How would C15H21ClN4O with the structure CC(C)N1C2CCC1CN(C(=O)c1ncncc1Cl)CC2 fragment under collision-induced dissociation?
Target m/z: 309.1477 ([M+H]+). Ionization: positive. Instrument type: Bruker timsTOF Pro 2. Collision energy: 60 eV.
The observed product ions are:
5 to 30%: [77.0390 [C6H5+],79.0545 [C6H7+],81.0695 [C6H9+],82.0652 [C5H8N+],91.0546 [C7H7+],108.0811 [C7H10N+],110.0963 [C7H12N+],140.9854 [C5H2ClN2O+]]
over 30%: [85.9792,112.9907 [C4H2ClN2+]]
CCS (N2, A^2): 165.7
